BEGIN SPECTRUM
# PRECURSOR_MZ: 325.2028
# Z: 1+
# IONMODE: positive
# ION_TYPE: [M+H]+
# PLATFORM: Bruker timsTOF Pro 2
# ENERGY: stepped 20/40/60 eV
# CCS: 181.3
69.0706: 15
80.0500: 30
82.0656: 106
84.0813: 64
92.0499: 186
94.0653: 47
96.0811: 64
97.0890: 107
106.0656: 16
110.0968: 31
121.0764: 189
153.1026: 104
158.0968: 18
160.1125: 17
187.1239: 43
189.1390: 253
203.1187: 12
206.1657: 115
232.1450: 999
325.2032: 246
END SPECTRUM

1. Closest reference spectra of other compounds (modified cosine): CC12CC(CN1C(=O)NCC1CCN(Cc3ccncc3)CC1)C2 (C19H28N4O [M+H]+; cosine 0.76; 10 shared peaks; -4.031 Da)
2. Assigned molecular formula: C19H24N4O
3. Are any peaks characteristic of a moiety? 84.0813 = tetrahydropyridinium (piperidine type)
4. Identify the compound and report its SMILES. CC1CN(Cc2ccccn2)CCC1NC(=O)Nc1ccccc1
